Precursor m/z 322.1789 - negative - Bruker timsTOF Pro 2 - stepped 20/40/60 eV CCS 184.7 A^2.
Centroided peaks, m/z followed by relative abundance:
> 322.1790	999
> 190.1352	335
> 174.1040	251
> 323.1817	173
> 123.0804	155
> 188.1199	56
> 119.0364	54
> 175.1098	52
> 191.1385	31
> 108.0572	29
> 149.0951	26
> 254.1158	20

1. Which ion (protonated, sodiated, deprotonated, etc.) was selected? [M-H]-
2. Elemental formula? C17H21N7
3. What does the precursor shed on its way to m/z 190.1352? C6H4N4
4. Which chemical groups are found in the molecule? nitrile; pyrrolidine
5. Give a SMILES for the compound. n1ccnc(C#N)c1N1CC(c2nc(C(C)C)n[nH]2)C(C2CC2)C1
